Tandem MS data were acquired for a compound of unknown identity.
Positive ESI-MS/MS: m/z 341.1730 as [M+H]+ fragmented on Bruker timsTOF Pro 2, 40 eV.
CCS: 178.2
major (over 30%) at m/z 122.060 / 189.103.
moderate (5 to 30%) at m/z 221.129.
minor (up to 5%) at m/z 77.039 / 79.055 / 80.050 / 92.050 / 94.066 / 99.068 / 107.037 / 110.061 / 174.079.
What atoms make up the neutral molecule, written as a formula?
C17H20N6O2
Which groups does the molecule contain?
methoxy; tertiary amine; pyridine; pyrrolidine
Which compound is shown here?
2-methoxy-6-{[(2S,4R)-4-methoxy-2-{[1,2,4]triazolo[4,3-a]pyrazin-3-yl}pyrrolidin-1-yl]methyl}pyridine
Suggested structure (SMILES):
COc1cccc(CN2CC(OC)CC2c2nnc3cnccn23)n1
